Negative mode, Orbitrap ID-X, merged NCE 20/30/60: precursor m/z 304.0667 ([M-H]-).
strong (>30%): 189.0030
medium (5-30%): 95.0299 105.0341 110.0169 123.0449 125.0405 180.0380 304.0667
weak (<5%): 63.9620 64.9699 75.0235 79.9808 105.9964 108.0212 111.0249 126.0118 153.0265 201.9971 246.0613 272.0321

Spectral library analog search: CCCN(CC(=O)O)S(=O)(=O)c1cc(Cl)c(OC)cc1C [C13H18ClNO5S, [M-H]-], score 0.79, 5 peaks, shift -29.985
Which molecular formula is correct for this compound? C12H16FNO5S
Annotate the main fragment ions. 246.0613 C10H13FNO3S-, 189.0030 C7H6FO3S-, 125.0405 C7H6FO-, 111.0249 C6H4FO-, 110.0169 C6H3FO-, 105.0341 C7H5O-, 95.0299 C6H4F-, 75.0235 C6H3-
Compound: 2-(N-propyl-3-fluoro-4-methoxybenzenesulfonamido)acetic acid
SMILES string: c1(OC)ccc(S(=O)(=O)N(CCC)CC(=O)O)cc1F
